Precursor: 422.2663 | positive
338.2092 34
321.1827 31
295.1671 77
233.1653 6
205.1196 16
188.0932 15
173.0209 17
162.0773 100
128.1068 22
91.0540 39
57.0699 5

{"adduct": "[M+H]+", "formula": "C23H31N7O", "fragments": "338.2092 C18H24N7+, 321.1827 C18H21N6+, 295.1671 C16H19N6+, 205.1196 C9H13N6+, 188.0932 C9H10N5+, 162.0773 C7H8N5+, 128.1068 C7H14NO+, 91.0540 C7H7+", "smiles": "CC(C)CC(=O)NCCn1ncc2c(N3CCN(Cc4ccccc4)CC3)ncnc21", "instrument": "Orbitrap ID-X", "collision_energy": "45% (normalized)"}
